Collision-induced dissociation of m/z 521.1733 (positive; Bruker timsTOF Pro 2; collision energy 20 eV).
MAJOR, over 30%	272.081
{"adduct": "[2M+Na]+", "neutral_mass": "249.0914", "formula": "C12H12FN3O2", "fragments": "272.081 C12H12FN3NaO2+"}
